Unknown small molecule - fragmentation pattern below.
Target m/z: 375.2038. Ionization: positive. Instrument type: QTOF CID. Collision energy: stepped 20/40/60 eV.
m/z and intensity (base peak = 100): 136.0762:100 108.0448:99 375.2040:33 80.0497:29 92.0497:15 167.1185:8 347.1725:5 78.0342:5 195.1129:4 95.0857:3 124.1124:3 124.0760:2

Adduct [M+H]+ -> M = 375.2038 - 1.0073 = 374.1965 Da
Of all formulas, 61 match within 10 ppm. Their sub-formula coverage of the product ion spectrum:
C16H27FN4O5 -0.1 ppm, 97%
C12H26N10O2S +1.2 ppm, 99%
C19H26N4O4 +3.0 ppm, 99%
C17H28F2N4OS +3.6 ppm, 99%
C14H27ClN8O2 +5.3 ppm, 100%
Result: C19H26N4O4 (+3.0 ppm, RDBE 9). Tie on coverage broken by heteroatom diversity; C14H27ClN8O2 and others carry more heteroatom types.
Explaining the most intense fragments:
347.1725 C17H23N4O4+, loss of ethylene (C2H4)
167.1185 C9H15N2O+, loss of C10H12N2O3
136.0762 C8H10NO+, loss of C11H17N3O3
108.0448 C6H6NO+, loss of C13H21N3O3
92.0497 C6H6N+, loss of C13H21N3O4
80.0497 C5H6N+, loss of C14H21N3O4
78.0342 C5H4N+, loss of C14H23N3O4
The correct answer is N-[(2-ethoxypyridin-3-yl)methyl]-2-{6-methyl-2,4-dioxo-1,3-diazaspiro[4.5]decan-3-yl}acetamide, C19H26N4O4, SMILES C1(=O)N(CC(=O)NCc2cccnc2OCC)C(=O)NC12CCCCC2C.
